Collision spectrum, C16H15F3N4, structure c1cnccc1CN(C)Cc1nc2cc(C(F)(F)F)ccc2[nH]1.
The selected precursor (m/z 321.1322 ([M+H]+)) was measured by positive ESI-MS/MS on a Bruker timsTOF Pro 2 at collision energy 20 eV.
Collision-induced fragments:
(107.061 m/z, 93) = C6H7N2+,(121.076 m/z, 289) = C7H9N2+,(122.084 m/z, 1000) = C7H10N2+,(135.092 m/z, 89) = C8H11N2+,(201.064 m/z, 50) = C9H8F3N2+,(301.126 m/z, 28) = C16H15F2N4+,(321.133 m/z, 126) = C16H16F3N4+
